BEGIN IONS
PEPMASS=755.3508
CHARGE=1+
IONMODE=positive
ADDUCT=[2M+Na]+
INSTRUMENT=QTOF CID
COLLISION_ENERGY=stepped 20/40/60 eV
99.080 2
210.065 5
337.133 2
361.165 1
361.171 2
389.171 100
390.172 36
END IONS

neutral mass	366.1804
formula	C19H22N6O2
fragments	389.171 C19H22N6NaO2+, 210.065 C10H9N3NaO+
smiles	Cc1ccnc(-c2noc(C3CCc4nnn(C5CCOCC5)c4C3)n2)c1
name	6-[3-(4-methylpyridin-2-yl)-1,2,4-oxadiazol-5-yl]-1-(oxan-4-yl)-4,5,6,7-tetrahydro-1H-1,2,3-benzotriazole
